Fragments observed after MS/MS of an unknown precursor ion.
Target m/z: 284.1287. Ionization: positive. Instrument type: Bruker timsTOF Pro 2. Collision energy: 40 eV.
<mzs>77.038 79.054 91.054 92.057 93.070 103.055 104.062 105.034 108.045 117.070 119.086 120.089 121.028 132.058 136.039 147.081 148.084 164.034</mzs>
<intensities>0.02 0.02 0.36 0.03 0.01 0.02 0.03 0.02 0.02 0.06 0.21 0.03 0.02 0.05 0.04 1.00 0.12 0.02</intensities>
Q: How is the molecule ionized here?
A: [M+H]+
Q: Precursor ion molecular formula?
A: C17H18NO3+
Q: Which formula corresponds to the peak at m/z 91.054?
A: C7H7+
Q: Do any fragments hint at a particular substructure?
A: 105.034 = benzoyl; 91.054 = benzyl/tropylium
Q: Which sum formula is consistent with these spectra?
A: C17H17NO3
Q: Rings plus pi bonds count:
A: 10
Q: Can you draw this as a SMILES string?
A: CC(C)c1ccc(C(=O)Nc2ccc(C(=O)O)cc2)cc1
